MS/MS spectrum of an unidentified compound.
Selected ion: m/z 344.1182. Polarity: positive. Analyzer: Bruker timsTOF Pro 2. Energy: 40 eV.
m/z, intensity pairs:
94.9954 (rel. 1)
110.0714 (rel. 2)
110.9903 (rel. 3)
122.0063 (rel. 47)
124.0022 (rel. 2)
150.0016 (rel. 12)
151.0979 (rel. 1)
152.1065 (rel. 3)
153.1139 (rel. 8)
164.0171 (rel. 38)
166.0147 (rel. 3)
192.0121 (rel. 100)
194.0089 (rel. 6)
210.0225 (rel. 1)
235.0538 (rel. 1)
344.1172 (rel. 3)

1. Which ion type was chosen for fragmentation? [M+H]+
2. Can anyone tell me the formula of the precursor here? C16H18N5O2S+
3. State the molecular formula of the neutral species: C16H17N5O2S
4. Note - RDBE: 11
5. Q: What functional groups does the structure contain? amide; thiophene
6. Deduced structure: CCc1nnc2n1CCN(C(=O)c1nc(-c3cccs3)oc1C)C2
